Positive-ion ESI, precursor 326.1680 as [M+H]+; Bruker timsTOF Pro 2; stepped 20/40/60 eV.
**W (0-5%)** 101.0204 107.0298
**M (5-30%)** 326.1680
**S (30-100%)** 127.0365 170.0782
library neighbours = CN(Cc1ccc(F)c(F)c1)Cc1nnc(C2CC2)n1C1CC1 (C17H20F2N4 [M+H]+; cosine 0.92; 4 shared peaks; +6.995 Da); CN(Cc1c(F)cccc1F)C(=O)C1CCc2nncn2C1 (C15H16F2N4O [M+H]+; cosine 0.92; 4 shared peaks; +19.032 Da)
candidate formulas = C9H21F2N9S (-0.4 ppm), C16H21F2N3O2 (+1.7 ppm), C10H23N5O7 (+3.0 ppm), C11H24FN5O3S (+7.2 ppm); 30 CHNOPSFCl formulas within 10 ppm
formula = C16H21F2N3O2
groups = amide, tertiary amine, benzene ring, piperidine, aryl fluoride
smiles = CN(CC(=O)N1CCCC(C(N)=O)C1)Cc1ccc(F)cc1F
name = 1-(2-{[(2,4-difluorophenyl)methyl](methyl)amino}acetyl)piperidine-3-carboxamide
